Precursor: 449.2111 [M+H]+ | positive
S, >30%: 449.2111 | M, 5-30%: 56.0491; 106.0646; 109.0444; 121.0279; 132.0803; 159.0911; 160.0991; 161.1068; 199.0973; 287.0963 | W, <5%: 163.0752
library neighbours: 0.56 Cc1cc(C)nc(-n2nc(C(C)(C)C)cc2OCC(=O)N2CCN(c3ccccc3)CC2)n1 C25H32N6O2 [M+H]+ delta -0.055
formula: C24H28N6OS
groups: amide, aniline nitrogen, thioether, benzene ring, pyridine, piperazine, imidazole
name: 1-(4-PHENYLPIPERAZIN-1-YL)-2-{2-[2-(THIOMORPHOLIN-4-YL)PYRIDIN-4-YL]-1H-IMIDAZOL-1-YL}ETHAN-1-ONE
smiles: c1ccc(N2CCN(C(=O)Cn3ccnc3-c3ccnc(N4CCSCC4)c3)CC2)cc1
instrument: Orbitrap ID-X
collision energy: merged NCE 15/20/60
